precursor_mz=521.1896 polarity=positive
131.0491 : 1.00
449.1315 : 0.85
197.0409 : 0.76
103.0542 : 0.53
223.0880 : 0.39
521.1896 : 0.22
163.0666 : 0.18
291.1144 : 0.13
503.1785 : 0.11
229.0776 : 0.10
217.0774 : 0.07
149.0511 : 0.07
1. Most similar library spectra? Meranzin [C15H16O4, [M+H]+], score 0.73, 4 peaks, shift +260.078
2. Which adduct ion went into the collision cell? [M+H]+
3. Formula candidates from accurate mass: C26H27F3N2O6 (+0.4 ppm), C22H24ClF3N10 (-0.5 ppm), C15H30ClFN8O9 (+2.9 ppm); 222 CHNOPSFCl formulas within 5 ppm
4. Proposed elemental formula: C26H27F3N2O6
5. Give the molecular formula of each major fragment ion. 449.1315 C22H20F3N2O5+, 223.0880 C11H12FN2O2+, 197.0409 C10H7F2O2+, 131.0491 C9H7O+, 103.0542 C8H7+
6. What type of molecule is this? Indoles and derivatives / N-alkylindoles
7. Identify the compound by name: Tezacaftor
8. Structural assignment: CC(C)(CO)c1cc2cc(NC(=O)C3(c4ccc5c(c4)OC(F)(F)O5)CC3)c(F)cc2n1CC(O)CO
9. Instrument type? Orbitrap ID-X
10. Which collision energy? NCE 20/30/60 merged
